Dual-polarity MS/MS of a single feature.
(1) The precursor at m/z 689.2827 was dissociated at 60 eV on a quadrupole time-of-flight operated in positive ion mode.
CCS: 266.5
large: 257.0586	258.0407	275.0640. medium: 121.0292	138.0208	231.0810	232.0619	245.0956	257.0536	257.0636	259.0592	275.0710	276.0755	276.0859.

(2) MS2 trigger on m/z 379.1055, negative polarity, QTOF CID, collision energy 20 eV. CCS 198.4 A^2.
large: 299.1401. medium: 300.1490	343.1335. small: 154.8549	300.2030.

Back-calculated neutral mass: 344.1377 from 689.2827 as [2M+H]+, 344.1361 from 379.1055 as [M+Cl]-.
Empirical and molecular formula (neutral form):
C18H20N2O5
Exercise: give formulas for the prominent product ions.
from the [2M+H]+ precursor, 258.0407 C13H8NO5+; 232.0619 C12H10NO4+
Any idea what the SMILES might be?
CCC(C)(C)NC(=O)c1ccc(NC(=O)c2ccc(C(=O)O)o2)cc1
